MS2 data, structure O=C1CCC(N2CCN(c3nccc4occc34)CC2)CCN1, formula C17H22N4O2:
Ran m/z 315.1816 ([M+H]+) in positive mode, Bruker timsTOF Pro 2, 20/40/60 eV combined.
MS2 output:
[315.1825,100 [C17H23N4O2+]  297.1717,6 [C17H21N4O+]  187.0872,13 [C11H11N2O+]  161.0715,83 [C9H9N2O+]  118.0293,12 [C7H4NO+]  112.0764,16 [C6H10NO+]]
CCS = 167.3
